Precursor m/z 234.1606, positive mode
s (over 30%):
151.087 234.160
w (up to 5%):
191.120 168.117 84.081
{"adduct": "[M+H-CH3OH]+", "candidate_formulas": "C14H23N3O2 (+1.9 ppm), C11H24FN3O3 (-2.4 ppm), C9H24ClN7 (+5.2 ppm), C7H20FN9O (+7.7 ppm); 7 CHNOPSFCl formulas within 10 ppm", "formula": "C14H23N3O2", "fragments": "191.120 C11H15N2O+; 151.087 C8H11N2O+", "smiles": "COCC1CCC1NC(=O)c1cc(C(C)(C)C)n[nH]1", "instrument": "Bruker timsTOF Pro 2", "collision_energy": "20 eV", "ccs": "157.4"}
